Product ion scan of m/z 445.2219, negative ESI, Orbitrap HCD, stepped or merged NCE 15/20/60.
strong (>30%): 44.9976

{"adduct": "[M+HCOO]-", "formula": "C24H32O5", "class": "Coumarins and derivatives", "np_class": "Shikimates and Phenylpropanoids / Coumarins / Simple coumarins", "name": "7-[(2,6-dihydroxy-2,5,5,8a-tetramethyl-3,4,4a,6,7,8-hexahydro-1H-naphthalen-1-yl)methoxy]chromen-2-one", "smiles": "c1cc(OCC2C(C)(O)CCC3C(C)(C)C(O)CCC23C)cc2oc(=O)ccc12", "reported_from": "Ferula assa-foetida, Ferula sinaica, Ferula sinkiangensis and 9 more"}
